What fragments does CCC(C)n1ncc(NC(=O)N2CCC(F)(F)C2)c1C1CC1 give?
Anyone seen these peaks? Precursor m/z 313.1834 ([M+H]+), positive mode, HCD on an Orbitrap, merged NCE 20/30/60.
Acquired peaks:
dominant (30-100%): [122.0348, 150.0663 [C7H8N3O+], 206.1291 [C11H16N3O+], 257.1212 [C11H15F2N4O+], 313.1838 [C15H23F2N4O+]]
intermediate (5-30%): [57.0697 [C4H9+], 68.0492 [C4H6N+], 88.0555 [C4H7FN+], 95.0602, 108.0620 [C4H8F2N+], 134.0413 [C5H6F2NO+]]
